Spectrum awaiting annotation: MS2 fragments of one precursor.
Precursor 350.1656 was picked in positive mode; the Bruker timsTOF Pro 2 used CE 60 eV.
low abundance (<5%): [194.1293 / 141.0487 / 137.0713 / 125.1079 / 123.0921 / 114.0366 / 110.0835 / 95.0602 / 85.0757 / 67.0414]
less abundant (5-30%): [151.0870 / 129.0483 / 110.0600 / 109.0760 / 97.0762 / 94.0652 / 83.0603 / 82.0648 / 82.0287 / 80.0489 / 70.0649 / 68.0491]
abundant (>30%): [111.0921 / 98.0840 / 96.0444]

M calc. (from [M+H]+): 350.1656 - 1.0073 = 349.1583 Da
Candidates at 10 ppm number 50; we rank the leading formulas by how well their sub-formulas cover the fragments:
C16H23N5O2S +3.1 ppm, 100%
C18H21F2N3O2 -5.3 ppm, 100%
C11H24ClN9S +5.5 ppm, 100%
Coverage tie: C16H23N5O2S and C18H21F2N3O2. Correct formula C16H23N5O2S, mass error +3.1 ppm, RDBE 8.
Fragments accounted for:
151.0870 C8H11N2O+, loss of C8H13N3OS
111.0921 C6H11N2+, loss of C10H13N3O2S
98.0840 C5H10N2+, loss of C11H14N3O2S
97.0762 C5H9N2+, loss of C11H15N3O2S
96.0444 C5H6NO+, loss of C11H18N4OS
82.0648 C5H8N+, loss of C11H16N4O2S
70.0649 C4H8N+, loss of C12H16N4O2S
Substructure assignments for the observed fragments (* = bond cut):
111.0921 *CN1CCN(C*)CC1
96.0444 *Cc1cc(C)no1
It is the C16H23N5O2S compound drawn as Cc1cc(CN2CCN(CC(=O)Nc3nc(C)c(C)s3)CC2)on1.
